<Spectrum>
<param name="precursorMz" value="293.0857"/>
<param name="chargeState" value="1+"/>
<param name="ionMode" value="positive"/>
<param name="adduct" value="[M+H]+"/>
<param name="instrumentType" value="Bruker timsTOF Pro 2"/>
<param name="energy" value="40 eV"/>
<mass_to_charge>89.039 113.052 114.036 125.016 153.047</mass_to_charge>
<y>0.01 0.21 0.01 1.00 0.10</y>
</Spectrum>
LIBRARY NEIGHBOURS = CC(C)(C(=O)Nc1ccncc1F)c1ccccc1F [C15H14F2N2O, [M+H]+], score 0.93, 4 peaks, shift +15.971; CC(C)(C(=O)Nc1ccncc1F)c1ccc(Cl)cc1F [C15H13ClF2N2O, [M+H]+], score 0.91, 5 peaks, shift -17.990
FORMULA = C15H14ClFN2O
PRECURSOR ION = C15H15ClFN2O+
FRAGMENTS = 113.052 C5H6FN2+
RDBE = 9
GROUPS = amide; benzene ring; pyridine; aryl fluoride; aryl chloride
SMILES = CC(C)(C(=O)Nc1ccncc1F)c1ccccc1Cl
